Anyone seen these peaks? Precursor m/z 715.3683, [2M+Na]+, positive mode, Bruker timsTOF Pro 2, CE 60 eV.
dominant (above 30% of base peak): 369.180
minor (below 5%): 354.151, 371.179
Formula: C19H26N2O4
